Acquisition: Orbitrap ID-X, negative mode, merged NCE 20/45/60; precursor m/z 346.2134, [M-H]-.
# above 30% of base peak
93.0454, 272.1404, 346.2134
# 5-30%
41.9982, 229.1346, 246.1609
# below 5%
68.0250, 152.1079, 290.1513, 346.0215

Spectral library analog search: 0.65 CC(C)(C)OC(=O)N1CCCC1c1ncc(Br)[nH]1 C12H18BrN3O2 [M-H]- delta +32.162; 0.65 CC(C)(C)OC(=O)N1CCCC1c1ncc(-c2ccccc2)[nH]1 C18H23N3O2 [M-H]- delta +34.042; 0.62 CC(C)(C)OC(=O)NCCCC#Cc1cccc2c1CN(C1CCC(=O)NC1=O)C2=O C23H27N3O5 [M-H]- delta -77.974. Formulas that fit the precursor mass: C9H27F2N9O3 (+0.5 ppm), C19H29N3O3 (-0.6 ppm), C13H30N7O2P (+2.4 ppm); 10 CHNOPSFCl formulas within 5 ppm. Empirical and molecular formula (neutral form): C19H29N3O3. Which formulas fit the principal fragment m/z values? 272.1404 C15H18N3O2-, 246.1609 C14H20N3O-, 229.1346 C14H17N2O-, 93.0454 C5H5N2-, 41.9982 CNO-. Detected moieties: amide; carbamate; pyridine. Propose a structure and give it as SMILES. CC(NC(=O)OC(C)(C)C)C1CCC(C(=O)Nc2ccncc2)CC1.
